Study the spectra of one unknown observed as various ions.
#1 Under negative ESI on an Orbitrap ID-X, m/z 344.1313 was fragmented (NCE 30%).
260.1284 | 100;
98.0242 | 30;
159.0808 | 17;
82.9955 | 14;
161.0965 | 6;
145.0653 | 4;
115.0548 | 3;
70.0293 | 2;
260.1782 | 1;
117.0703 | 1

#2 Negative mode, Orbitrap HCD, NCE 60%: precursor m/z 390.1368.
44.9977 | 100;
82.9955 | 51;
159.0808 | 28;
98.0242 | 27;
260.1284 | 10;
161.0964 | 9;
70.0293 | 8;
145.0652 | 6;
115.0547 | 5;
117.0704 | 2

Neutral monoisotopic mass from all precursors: 345.1386 from 344.1313 as [M-H]-; 345.1386 from 390.1368 as [M+HCOO]-.
Neutral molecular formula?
C19H23NO3S
Annotated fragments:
from the [M+HCOO]- precursor, 260.1284 C15H18NO3-; 161.0964 C11H13O-; 159.0808 C11H11O-; 98.0242 C4H4NO2-; 82.9955 C4H3S-
Structure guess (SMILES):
CC(O)(CNC(=O)C1(c2ccccc2)CCOCC1)c1cccs1
